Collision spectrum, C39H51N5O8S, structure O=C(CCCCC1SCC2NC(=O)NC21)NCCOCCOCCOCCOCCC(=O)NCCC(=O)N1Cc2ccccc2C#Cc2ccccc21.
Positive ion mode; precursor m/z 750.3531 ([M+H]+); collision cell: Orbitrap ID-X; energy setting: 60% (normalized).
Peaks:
strong (>30%): 166.069 226.101 227.085 270.127
medium (5-30%): 55.018 72.044 73.028 98.060 99.044 123.026 178.078 179.085 206.097 209.075 217.088 218.097
